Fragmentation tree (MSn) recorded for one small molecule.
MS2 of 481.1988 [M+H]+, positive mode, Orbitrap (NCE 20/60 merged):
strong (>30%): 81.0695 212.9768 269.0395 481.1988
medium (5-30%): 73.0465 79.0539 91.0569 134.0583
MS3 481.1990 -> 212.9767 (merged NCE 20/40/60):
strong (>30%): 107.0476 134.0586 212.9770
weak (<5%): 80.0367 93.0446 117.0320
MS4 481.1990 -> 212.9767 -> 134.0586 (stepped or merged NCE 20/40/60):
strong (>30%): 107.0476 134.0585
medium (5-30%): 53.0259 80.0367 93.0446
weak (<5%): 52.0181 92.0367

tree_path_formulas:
C22H38BrN4OSi+ -(C16H32OSi)-> C6H6BrN4+
Formula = C22H37BrN4OSi
Smiles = CCCCNc1ncc2c(Br)cn(C3CCC(O[Si](C)(C)C(C)(C)C)CC3)c2n1
